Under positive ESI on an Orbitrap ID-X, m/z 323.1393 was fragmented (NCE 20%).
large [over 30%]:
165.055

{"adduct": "[M+H]+", "formula": "C19H18N2O3", "fragments": "165.055 C9H9O3+", "smiles": "COc1cccc(OC)c1C(=O)Nc1ccccc1-n1cccc1"}
